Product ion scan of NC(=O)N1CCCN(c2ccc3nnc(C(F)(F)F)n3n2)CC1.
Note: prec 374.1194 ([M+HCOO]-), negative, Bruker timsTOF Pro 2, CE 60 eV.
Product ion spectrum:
big peaks: 187.023 [C6H2F3N4-]. mid-size peaks: 218.091 220.097 178.077 218.084 [C10H9FN5-] 219.089. small peaks: 159.078 217.079 151.067 158.071 198.083 202.034 [C6H3F3N5-].
CCS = 176.6
